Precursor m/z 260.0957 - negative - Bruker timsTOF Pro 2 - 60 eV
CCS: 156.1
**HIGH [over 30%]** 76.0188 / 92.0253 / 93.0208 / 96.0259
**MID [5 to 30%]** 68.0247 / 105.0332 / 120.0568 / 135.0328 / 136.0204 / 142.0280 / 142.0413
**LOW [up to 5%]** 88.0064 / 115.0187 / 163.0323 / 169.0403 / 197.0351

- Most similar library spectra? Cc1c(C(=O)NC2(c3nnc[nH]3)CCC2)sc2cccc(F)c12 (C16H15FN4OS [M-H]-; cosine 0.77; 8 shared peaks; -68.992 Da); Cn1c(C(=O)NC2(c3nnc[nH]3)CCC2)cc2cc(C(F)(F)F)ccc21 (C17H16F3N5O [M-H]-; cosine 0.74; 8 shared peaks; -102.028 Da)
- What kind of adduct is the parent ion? [M-H]-
- Formulas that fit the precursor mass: C14H16ClN3 (-1.1 ppm), C12H12FN5O (+1.5 ppm), C11H19NO4S (-1.9 ppm), C7H15N7O2S (+8.4 ppm); 19 CHNOPSFCl formulas within 10 ppm
- Elemental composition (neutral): C12H12FN5O
- Proper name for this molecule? 5-fluoro-N-[1-(4H-1,2,4-triazol-3-yl)cyclobutyl]pyridine-3-carboxamide
- Structural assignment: O=C(NC1(c2nnc[nH]2)CCC1)c1cncc(F)c1
